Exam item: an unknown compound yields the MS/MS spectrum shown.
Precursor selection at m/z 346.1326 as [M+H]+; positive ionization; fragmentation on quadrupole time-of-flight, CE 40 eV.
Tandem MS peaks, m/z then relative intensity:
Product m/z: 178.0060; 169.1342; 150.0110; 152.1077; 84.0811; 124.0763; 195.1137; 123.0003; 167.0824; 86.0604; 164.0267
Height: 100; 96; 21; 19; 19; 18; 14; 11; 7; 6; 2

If [M+H]+ is correct, the neutral compound is 346.1326 - 1.0073 = 345.1253 Da.
Against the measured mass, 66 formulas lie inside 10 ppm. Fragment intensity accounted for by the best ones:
C14H21FN3O4P -0.1 ppm, 100%
C16H19N5O2S -1.8 ppm, 97%
C18H20ClN3O2 +2.7 ppm, 100%
C17H20N3O3P +3.2 ppm, 100%
C17H20N3O3P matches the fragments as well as C18H20ClN3O2; still, the formula is C18H20ClN3O2 (+2.7 ppm, RDBE 10).
Observed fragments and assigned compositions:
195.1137 C10H15N2O2+, loss of C8H6ClN
178.0060 C9H5ClNO+, loss of C9H16N2O
169.1342 C9H17N2O+, loss of C9H4ClNO
152.1077 C9H14NO+, loss of C9H7ClN2O
150.0110 C8H5ClN+, loss of C10H16N2O2
124.0763 C7H10NO+, loss of C11H11ClN2O
84.0811 C5H10N+, loss of C13H11ClN2O2; tetrahydropyridinium (piperidine type)
Structural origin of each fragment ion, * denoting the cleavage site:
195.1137 *C(=O)N1CCC(N2CCCC2=O)CC1
178.0060 *C(=O)c1cc2ccc(Cl)cc2[nH]1
169.1342 *N1CCC(N2CCCC2=O)CC1
152.1077 *CCC(CC*)N1CCCC1=O
We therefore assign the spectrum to O=C(c1cc2ccc(Cl)cc2[nH]1)N1CCC(N2CCCC2=O)CC1, a compound of formula C18H20ClN3O2.
